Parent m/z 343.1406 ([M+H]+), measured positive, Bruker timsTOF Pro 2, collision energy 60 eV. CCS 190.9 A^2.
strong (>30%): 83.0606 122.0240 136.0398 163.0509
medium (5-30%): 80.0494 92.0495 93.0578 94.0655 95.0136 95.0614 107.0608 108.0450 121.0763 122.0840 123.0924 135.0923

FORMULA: C17H18N4O4
SMILES: c1c(NC(=O)C2CCOC2c2ccnn2C)ccc2oc(=O)n(C)c12
